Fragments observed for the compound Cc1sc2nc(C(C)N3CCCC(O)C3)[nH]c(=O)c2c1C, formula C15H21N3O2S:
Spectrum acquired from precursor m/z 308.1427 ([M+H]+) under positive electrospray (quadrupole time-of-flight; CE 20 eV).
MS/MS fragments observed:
strong (>30%): 128.1078 207.0593 308.1432
medium (5-30%): 102.0921
weak (<5%): 209.0576
Collision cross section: 172.1
